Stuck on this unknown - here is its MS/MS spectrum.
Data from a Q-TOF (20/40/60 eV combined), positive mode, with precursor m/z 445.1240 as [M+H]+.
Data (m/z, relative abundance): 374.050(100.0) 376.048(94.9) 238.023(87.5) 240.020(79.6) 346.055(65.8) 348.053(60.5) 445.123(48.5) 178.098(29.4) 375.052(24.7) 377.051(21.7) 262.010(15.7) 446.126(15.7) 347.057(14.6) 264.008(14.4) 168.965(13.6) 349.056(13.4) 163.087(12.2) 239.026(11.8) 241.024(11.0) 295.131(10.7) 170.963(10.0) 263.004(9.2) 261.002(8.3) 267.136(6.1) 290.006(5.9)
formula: C21H25BrN4O2
smiles: O=C(Nc1ccc(N2CCOCC2)cn1)C(c1ccc(Br)cc1)N1CCCC1
